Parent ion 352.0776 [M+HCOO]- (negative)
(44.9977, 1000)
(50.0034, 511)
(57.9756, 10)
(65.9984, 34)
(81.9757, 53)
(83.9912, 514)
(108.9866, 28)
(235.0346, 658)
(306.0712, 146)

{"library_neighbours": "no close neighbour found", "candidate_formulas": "C14H11F6N (-0.6 ppm), C9H17F3NO5P (-0.8 ppm), C14H14FN3O2S (+1.0 ppm), C9H17F4N3S2 (-2.0 ppm), C11H18ClF4NS (+3.0 ppm); 25 CHNOPSFCl formulas within 5 ppm", "formula": "C14H14FN3O2S", "precursor_ion": "C15H15FN3O4S-", "fragments": "306.0712 C14H13FN3O2S-, 235.0346 C11H8FN2OS-, 83.9912 C3H2NS-", "neutral_losses": "CH2O2 (formic acid from the adduct) to 306.0712", "smiles": "CCNC(=O)c1nc(C(=O)NCc2ccccc2F)cs1", "instrument": "Orbitrap ID-X, MSn scans merged into one pseudo-MS2", "collision_energy": "merged NCE 15/20/40/60"}
